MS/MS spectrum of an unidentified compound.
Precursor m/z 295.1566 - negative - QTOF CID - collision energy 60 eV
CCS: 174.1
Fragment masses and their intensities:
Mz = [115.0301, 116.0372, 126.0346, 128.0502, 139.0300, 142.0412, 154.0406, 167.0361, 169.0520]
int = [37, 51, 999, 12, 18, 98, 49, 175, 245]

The [M-H]- assignment implies a neutral mass of 295.1566 + 1.0073 = 296.1639 Da.
Formula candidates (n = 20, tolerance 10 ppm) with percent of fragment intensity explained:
C17H20N4O +0.6 ppm, 100%
C13H25FO6 +1.2 ppm, 84%
C15H25N2O2P -5.0 ppm, 40%
C10H17FN10 +5.8 ppm, 71%
C13H28O5S -6.3 ppm, 74%
Note: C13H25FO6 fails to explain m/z 139.0300, but C17H20N4O accounts for it as C9H3N2-.
Fragment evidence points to C17H20N4O; deviation +0.6 ppm, 10 rings plus double bonds.
Fragment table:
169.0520 C9H5N4-, loss of C8H14O
167.0361 C9H3N4-, loss of C8H16O
154.0406 C9H4N3-, loss of C8H15NO
142.0412 C8H4N3-, loss of C9H15NO
Annotated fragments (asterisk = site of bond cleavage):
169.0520 *Nc1c(C#N)nnc2ccccc12
167.0361 *Nc1c(C#N)nnc2ccccc12
154.0406 *c1c(C#N)nnc2ccccc12
142.0412 *Nc1c(*)nnc2ccccc12
All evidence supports C17H20N4O with the connectivity N#Cc1nnc2ccccc2c1NCC1(O)CCCCCC1.
